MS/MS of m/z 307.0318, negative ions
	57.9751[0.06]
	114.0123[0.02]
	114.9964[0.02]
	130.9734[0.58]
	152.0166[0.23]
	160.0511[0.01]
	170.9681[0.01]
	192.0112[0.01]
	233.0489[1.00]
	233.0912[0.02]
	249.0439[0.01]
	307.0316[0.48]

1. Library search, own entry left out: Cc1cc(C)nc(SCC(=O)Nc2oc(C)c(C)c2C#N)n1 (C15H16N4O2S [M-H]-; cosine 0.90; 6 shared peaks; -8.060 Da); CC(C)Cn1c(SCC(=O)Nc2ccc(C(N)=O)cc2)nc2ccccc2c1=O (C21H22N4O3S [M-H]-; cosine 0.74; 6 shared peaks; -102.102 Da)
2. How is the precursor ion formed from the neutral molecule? [M-H]-
3. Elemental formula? C12H12N4O2S2
4. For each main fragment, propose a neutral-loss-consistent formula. 152.0166 C7H6NOS-, 130.9734 C3H3N2S2-, 57.9751 CNS-
5. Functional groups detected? amide; nitrile; thioether; furan
6. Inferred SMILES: Cc1nnc(SCC(=O)Nc2oc(C)c(C)c2C#N)s1
7. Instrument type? Orbitrap ID-X
8. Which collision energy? NCE 20%
